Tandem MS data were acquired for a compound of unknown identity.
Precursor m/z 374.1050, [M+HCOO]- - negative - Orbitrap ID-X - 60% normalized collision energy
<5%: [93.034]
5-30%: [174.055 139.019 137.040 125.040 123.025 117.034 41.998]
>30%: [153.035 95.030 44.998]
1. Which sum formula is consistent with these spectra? C18H16FNO4
2. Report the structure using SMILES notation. C(NC(=O)Cc1ccccc1)C(=O)OCC(=O)c1ccc(F)cc1
